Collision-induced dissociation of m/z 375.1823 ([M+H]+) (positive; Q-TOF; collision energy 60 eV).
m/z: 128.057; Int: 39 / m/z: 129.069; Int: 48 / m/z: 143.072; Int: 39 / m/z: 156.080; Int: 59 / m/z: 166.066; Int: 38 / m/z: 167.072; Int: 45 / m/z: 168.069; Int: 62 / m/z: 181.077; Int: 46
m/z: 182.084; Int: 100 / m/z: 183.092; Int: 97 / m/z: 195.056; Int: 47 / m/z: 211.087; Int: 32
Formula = C22H22N4O2
Precursor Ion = C22H23N4O2+
Fragments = 183.092 C12H11N2+; 182.084 C12H10N2+; 168.069 C11H8N2+
Smiles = CN1CCOc2ccc(NC(=O)c3cnn(-c4ccccc4)c3C3CC3)cc21
Name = 5-cyclopropyl-N-(4-methyl-3,4-dihydro-2H-1,4-benzoxazin-6-yl)-1-phenyl-1H-pyrazole-4-carboxamide
